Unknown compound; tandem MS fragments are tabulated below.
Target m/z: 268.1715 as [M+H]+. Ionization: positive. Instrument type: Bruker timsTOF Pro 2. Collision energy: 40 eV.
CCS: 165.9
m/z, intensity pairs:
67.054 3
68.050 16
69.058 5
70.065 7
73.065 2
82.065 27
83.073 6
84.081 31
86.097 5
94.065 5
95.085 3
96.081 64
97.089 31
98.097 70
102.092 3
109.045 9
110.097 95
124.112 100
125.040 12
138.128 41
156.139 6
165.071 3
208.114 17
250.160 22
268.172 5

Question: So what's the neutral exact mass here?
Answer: 267.1635
Question: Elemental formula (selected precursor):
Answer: C15H23FNO2+
Question: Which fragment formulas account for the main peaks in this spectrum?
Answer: 138.128 C9H16N+, 124.112 C8H14N+, 110.097 C7H12N+, 98.097 C6H12N+, 97.089 C6H11N+, 96.081 C6H10N+, 84.081 C5H10N+, 82.065 C5H8N+
Question: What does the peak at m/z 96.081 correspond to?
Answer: C6H10N+
Question: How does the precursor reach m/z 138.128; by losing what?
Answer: C6H7FO2
Question: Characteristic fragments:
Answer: 84.081 = tetrahydropyridinium (piperidine type)
Question: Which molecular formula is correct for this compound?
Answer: C15H22FNO2
Question: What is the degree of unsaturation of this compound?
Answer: 5
Question: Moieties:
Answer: alcohol; tertiary amine; benzene ring; piperidine; aryl fluoride
Question: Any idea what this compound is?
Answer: (2R)-1-[4-(3-fluorophenoxy)piperidin-1-yl]butan-2-ol
Question: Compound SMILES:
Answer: CCC(O)CN1CCC(Oc2cccc(F)c2)CC1
